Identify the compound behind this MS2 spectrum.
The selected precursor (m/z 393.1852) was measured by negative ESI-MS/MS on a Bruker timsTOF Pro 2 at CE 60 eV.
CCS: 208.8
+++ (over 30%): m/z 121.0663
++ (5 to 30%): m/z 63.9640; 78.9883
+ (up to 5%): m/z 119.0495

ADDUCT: [M-H]-
NEUTRAL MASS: 394.1926
PRECURSOR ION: C20H29N2O4S-
FRAGMENTS: 121.0663 C8H9O-, 119.0495 C8H7O-, 63.9640 O2S-
FORMULA: C20H30N2O4S
RDBE: 7
GROUPS: sulfone; urea; benzene ring; piperidine
SMILES: Cc1ccc(OC2CCN(C(=O)NCC3(CS(C)(=O)=O)CC3)CC2)cc1C
